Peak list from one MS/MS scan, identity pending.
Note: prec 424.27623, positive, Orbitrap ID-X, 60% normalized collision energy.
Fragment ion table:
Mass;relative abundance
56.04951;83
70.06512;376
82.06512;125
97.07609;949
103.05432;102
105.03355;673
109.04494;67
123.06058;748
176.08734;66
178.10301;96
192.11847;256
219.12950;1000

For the [M+H]+ case the neutral comes to 424.27623 - 1.0073 = 423.2690 Da.
formula_candidates=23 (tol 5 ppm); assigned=C26H34FN3O; error=+0.9 ppm; rdbe=11
Consistent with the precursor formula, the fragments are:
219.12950 C13H16FN2+, loss of C13H19NO
192.11847 C12H15FN+, loss of C14H20N2O
123.06058 C8H8F+, loss of C18H27N3O
105.03355 C7H5O+, loss of C19H30FN3; benzoyl
97.07609 C5H9N2+, loss of C21H26FNO
82.06512 C5H8N+, loss of C21H27FN2O
70.06512 C4H8N+, loss of C22H27FN2O; pyrrolinium (proline/pyrrolidine immonium)
Answer: C26H34FN3O, CC(CN1CCN(CC(c2ccc(F)cc2)N2CCCC2)CC1)C(=O)c1ccccc1
